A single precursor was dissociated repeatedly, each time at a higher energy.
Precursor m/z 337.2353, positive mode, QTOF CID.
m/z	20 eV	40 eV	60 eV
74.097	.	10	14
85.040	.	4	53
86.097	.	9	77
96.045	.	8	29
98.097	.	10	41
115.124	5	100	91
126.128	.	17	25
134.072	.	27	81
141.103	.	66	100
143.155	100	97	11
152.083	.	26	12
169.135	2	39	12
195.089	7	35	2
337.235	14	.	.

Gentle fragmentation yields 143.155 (C8H19N2+) as the main ion, while stronger fragmentation makes 141.103 (C7H13N2O+) the main ion.
- Precursor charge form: [M+H]+
- Identify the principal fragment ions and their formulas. 195.089 C8H11N4O2+, 169.135 C9H17N2O+, 152.083 C7H10N3O+, 143.155 C8H19N2+, 141.103 C7H13N2O+, 134.072 C7H8N3+, 126.128 C8H16N+, 115.124 C6H15N2+
- What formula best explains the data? C16H28N6O2
- SMILES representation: CCN(CC)C1CCN(C(=O)NCc2nnc(C3CCCO3)[nH]2)C1
